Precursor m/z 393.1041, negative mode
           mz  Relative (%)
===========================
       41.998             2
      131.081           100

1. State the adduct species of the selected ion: [M-H]-
2. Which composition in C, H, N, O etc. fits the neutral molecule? C17H19FN4O4S
3. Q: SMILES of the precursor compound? NC(=O)NCCCC(NC(=O)Cc1csc(-c2ccccc2F)n1)C(=O)O
4. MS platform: Orbitrap ID-X
5. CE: NCE 60
